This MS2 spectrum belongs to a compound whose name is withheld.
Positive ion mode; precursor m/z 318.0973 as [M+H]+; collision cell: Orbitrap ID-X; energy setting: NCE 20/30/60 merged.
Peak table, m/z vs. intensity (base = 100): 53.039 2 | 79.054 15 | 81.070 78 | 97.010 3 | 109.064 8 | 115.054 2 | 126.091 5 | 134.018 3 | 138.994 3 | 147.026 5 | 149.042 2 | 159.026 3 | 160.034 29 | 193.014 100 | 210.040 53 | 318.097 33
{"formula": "C17H19NOS2", "groups": "amide; thiophene", "smiles": "c1ccc(-c2ccc(CCNC(=O)C3CC=CCC3)s2)s1"}
